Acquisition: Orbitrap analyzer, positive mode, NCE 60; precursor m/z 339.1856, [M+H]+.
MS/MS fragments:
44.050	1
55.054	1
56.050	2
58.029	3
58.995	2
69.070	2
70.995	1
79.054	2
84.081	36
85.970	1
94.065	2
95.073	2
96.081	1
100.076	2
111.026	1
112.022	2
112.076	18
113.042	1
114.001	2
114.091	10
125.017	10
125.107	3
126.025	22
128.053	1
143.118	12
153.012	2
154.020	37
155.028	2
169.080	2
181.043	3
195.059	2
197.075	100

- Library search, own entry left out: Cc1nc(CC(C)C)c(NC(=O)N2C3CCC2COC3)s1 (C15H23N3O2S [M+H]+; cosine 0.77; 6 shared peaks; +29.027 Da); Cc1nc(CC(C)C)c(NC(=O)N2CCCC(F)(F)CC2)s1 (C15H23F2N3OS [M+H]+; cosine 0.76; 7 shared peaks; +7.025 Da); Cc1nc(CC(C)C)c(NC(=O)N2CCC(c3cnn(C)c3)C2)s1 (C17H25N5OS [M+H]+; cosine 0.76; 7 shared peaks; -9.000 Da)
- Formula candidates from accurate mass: C13H27FN4O3S (-1.4 ppm), C16H26N4O2S (+2.0 ppm), C14H31N2O3PS (-2.9 ppm), C21H23FN2O (-3.3 ppm); 17 CHNOPSFCl formulas within 5 ppm
- From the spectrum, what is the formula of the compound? C16H26N4O2S
- Interpreted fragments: 197.075 C9H13N2OS+, 154.020 C6H6N2OS+, 84.081 C5H10N+
- Marker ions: 84.081 = tetrahydropyridinium (piperidine type)
- What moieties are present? amide, urea, piperidine, thiazole
- Assigned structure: CNC(=O)C1CCCN(C(=O)Nc2sc(C)nc2CC(C)C)C1
